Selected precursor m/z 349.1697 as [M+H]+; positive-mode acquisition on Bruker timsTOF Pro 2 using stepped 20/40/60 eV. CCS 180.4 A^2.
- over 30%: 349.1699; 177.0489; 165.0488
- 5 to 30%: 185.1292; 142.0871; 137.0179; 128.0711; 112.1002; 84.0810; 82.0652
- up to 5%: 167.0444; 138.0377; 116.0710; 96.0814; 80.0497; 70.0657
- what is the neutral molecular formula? C17H24N4O2S
- Tentative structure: COC(=O)CN1CCCN(Cc2c(C3CC3)nc3sccn23)CC1
